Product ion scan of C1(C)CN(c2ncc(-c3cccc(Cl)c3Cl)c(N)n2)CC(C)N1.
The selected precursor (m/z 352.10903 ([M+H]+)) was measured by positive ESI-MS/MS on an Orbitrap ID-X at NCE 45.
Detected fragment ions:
30-100%: 295.05145 [C13H13Cl2N4+]. 5-30%: 98.09602 [C6H12N+]	219.04320 [C10H8ClN4+]	254.01187 [C10H8Cl2N4+]	255.01978 [C10H9Cl2N4+]. 0-5%: 58.06482 [C3H8N+]	81.06938 [C6H9+]	218.03516 [C10H7ClN4+]	293.03580 [C13H11Cl2N4+]	335.08304 [C16H17Cl2N4+].
